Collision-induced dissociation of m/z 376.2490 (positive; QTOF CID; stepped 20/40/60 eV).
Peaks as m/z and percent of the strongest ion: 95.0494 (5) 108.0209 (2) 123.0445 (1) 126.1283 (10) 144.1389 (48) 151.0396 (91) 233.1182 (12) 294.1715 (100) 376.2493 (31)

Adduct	[M+H]+
Formula	C22H33NO4
Smiles	CCCC1(CO)CCN(C(=O)c2ccc(OC)cc2OC2CCCCC2)C1
